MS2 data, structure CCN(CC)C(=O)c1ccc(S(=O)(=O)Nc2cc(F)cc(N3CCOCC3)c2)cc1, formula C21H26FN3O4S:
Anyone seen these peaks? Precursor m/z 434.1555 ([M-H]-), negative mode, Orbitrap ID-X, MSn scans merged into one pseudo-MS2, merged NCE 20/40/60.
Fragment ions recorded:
S over 30%: 92.027	192.103	195.094 [C10H12FN2O-]
M 5 to 30%: 93.035	120.022	126.036	143.062 [C9H7N2-]	144.069 [C9H8N2-]	148.040	151.068 [C8H8FN2-]	191.119	194.086	224.076 [C11H14NO2S-]	324.152	370.193	434.156 [C21H25FN3O4S-]
